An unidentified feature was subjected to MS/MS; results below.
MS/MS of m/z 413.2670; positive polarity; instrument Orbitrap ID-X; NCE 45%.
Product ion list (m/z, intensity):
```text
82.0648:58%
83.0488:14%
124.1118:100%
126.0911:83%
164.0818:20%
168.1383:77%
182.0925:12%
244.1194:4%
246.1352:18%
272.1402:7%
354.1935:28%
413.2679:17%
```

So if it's [M+H]+, the molecule itself is 413.2670 - 1.0073 = 412.2597 Da.
Entry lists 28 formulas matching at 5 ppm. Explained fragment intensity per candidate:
C20H37N4O3P -1.5 ppm, 93%
C14H34ClFN10O +1.8 ppm, 90%
C22H32N6O2 +2.5 ppm, 100%
C22H40N2OS2 +3.7 ppm, 91%
C14H36N8O4S +4.1 ppm, 92%
Formula C22H32N6O2 matches the most product ion signal (+2.5 ppm, 10 rings plus double bonds).
Product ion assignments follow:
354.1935 C19H24N5O2+, loss of C3H9N
246.1352 C12H16N5O+, loss of C10H17NO
244.1194 C12H14N5O+, loss of C10H19NO
168.1383 C10H18NO+, loss of C12H15N5O
164.0818 C8H10N3O+, loss of C14H23N3O
126.0911 C7H12NO+, loss of C15H21N5O
124.1118 C8H14N+, loss of C14H19N5O2
83.0488 C5H7O+, loss of C17H26N6O
82.0648 C5H8N+, loss of C17H25N5O2
Which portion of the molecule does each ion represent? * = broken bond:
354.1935 *CCC(CC*)CC(=O)N1CCc2c(c(-c3nc(C4CC4)no3)nn2C)C1
246.1352 *N1CCc2c(c(-c3nc(C4CC4)no3)nn2C)C1
244.1194 *N1CCc2c(c(-c3nc(C4CC4)no3)nn2C)C1
168.1383 *C(=O)CC1CCN(C(C)C)CC1
Note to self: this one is CC(C)N1CCC(CC(=O)N2CCc3c(c(-c4nc(C5CC5)no4)nn3C)C2)CC1, C22H32N6O2.
Superclass/class: Piperidines
